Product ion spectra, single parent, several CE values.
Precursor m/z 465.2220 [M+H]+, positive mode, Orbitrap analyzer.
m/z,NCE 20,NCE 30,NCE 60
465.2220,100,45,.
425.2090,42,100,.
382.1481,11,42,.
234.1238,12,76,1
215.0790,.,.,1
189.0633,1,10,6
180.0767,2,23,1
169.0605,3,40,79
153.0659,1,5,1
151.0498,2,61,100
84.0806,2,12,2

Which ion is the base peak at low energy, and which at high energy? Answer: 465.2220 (C22H28F3N6O2+) and 151.0498 (C7H7N2O2+), respectively.
Question: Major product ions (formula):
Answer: 425.2090 C22H26FN6O2+, 234.1238 C12H16N3O2+, 180.0767 C8H10N3O2+, 151.0498 C7H7N2O2+, 84.0806 C5H10N+
Question: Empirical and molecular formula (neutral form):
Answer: C22H27F3N6O2
Question: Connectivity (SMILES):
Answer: O=C(c1cc2n(n1)CCCO2)N1CCC(N2CCN(c3ccc(C(F)(F)F)cn3)CC2)CC1
